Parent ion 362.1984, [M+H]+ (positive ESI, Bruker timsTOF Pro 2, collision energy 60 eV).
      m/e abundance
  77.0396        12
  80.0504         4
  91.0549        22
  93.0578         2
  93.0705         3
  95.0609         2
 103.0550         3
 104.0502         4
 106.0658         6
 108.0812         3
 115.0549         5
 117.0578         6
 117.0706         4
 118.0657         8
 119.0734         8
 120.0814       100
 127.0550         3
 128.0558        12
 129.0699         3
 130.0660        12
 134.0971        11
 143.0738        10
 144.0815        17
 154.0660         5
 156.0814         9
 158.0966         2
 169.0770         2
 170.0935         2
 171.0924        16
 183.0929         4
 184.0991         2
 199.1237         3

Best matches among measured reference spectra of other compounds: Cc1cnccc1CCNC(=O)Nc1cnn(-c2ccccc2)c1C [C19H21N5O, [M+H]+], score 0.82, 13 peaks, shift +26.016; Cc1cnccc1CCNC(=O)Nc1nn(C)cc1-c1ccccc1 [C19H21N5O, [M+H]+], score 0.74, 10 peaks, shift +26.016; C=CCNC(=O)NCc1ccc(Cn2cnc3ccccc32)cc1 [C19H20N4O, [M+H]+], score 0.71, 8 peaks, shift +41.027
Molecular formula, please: C21H23N5O
functional_groups: amide; tertiary amine; benzene ring
Connectivity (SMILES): Cc1ccccc1NC(=O)C(C)N1CCc2c(nnn2-c2ccccc2)C1
Exam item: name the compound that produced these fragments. N-(2-methylphenyl)-2-{1-phenyl-1H,4H,5H,6H,7H-[1,2,3]triazolo[4,5-c]pyridin-5-yl}propanamide
